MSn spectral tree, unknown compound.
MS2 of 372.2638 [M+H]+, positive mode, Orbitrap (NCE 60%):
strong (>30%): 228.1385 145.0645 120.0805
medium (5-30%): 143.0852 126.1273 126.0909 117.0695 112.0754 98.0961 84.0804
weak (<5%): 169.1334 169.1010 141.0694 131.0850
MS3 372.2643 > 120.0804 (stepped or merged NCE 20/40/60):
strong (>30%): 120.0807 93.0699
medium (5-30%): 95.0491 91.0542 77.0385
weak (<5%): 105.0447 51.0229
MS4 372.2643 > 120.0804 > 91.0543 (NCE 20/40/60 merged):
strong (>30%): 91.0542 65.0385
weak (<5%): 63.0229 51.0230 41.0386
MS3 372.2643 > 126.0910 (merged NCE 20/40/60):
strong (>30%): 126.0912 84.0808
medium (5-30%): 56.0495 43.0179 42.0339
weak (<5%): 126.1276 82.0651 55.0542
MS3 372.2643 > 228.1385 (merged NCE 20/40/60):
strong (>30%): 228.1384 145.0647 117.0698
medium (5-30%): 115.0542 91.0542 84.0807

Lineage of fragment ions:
C22H34N3O2+ -(C14H24N2O2)-> C8H10N+ -(CH3N)-> C7H7+
C22H34N3O2+ -(C15H22N2O)-> C7H12NO+
C22H34N3O2+ -(C7H16N2O)-> C15H18NO+
- Which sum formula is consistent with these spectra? C22H33N3O2
- Molecular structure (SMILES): CC(=O)NC(CC(=O)N1CCCC1CN1CCCCC1)c1ccc(C)cc1
